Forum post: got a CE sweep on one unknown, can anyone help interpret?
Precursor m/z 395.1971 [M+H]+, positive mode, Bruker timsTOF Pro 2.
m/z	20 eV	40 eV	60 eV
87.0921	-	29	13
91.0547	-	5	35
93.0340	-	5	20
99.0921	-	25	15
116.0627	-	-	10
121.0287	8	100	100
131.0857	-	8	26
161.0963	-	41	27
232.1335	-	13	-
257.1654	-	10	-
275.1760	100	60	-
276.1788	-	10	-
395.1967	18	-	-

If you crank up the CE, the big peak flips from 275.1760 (C16H23N2O2+) to 121.0287 (C7H5O2+).
Question: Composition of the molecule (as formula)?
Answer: C23H26N2O4
Question: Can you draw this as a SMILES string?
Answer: O=C(COc1ccc2c(c1)CCCC2)N1CCN(C(=O)c2ccccc2O)CC1
